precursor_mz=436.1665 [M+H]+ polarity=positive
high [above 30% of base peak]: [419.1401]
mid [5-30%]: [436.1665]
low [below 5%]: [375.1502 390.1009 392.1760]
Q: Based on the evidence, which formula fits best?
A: C24H22FN3O4
Q: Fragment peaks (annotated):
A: 419.1401 C24H20FN2O4+; 375.1502 C23H20FN2O2+
Q: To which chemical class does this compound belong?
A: Alkaloids and derivatives > Camptothecins
Q: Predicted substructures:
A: lactone, alcohol, primary amine, benzene ring, pyridine, aryl fluoride
Q: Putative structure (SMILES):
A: CCC1(O)C(=O)OCc2c1cc1n(c2=O)Cc2c-1nc1cc(F)c(C)c3c1c2C(N)CC3
Q: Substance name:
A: Exatecan
Q: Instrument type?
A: Orbitrap ID-X
Q: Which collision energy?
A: NCE 30
